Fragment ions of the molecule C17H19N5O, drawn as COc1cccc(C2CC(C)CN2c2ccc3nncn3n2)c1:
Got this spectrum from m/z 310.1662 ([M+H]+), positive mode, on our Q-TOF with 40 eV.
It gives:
{"peakList": [[121.0514, 100, "C5H5N4+"], [136.0624, 15, "C5H6N5+"], [147.0799, 8, "C10H11O+"], [148.0622, 32, "C6H6N5+"], [158.0731, 17], [160.0889, 11], [175.1087, 16], [190.1231, 16, "C12H16NO+"], [202.1093, 7, "C10H12N5+"], [215.1188, 7], [227.0952, 6], [310.1670, 30, "C17H20N5O+"]]}
